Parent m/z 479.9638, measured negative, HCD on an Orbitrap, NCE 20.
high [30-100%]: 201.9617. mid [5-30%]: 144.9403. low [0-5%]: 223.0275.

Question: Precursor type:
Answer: [M-H]-
Question: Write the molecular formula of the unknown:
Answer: C18H14BrCl2N5O2
Question: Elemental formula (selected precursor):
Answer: C18H13BrCl2N5O2-
Question: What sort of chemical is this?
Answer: Pyrazolylpyridines
Question: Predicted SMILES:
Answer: CNC(=O)c1cc(Cl)cc(C)c1NC(=O)c1cc(Br)nn1-c1ncccc1Cl
Question: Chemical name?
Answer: Chlorantraniliprole
